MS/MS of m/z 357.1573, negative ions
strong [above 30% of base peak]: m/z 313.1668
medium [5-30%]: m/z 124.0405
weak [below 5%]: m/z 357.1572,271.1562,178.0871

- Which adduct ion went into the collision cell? [M-H]-
- Monoisotopic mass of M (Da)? 358.1641
- Which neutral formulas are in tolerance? C18H22N4O4 (+1.3 ppm), C14H26F3N2O3P (+3.5 ppm), C18H22F4N2O (-6.3 ppm); 67 CHNOPSFCl formulas within 10 ppm
- What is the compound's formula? C18H22N4O4
- Note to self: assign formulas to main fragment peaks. 313.1668 C17H21N4O2-; 124.0405 C6H6NO2-
- Detected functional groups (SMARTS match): carboxylic acid; amide; piperidine; furan; pyrimidine
- Connectivity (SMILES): Cc1cc(N2CCC(N(C)C(=O)c3ccc(C(=O)O)o3)CC2)nc(C)n1
- Which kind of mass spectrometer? Bruker timsTOF Pro 2
- CE: 20 eV
- Collision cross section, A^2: 195.8
